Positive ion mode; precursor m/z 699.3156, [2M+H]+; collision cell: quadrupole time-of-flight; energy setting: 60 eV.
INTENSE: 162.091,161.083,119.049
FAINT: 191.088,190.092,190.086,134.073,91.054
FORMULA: C19H19N5O2
SMILES: Cc1cccc(C(=O)NC(C)C(=O)Nc2ccc(-c3nnc[nH]3)cc2)c1
